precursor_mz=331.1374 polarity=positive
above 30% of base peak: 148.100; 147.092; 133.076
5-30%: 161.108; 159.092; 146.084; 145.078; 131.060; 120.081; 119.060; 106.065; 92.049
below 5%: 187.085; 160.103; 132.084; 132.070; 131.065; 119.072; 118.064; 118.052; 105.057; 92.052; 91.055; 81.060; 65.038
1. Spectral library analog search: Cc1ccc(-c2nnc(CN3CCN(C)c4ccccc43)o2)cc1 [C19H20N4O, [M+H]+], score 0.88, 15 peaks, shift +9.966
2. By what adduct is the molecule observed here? [M+H]+
3. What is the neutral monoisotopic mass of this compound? 330.1304
4. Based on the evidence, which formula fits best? C14H17F3N4O2
5. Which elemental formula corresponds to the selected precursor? C14H18F3N4O2+
6. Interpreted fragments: 148.100 C9H12N2+; 146.084 C9H10N2+; 133.076 C8H9N2+
7. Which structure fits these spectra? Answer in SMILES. CN1CCN(CC(=O)NC(=O)NCC(F)(F)F)c2ccccc21
8. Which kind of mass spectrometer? Bruker timsTOF Pro 2
9. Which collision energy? 60 eV
10. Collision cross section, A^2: 173.8
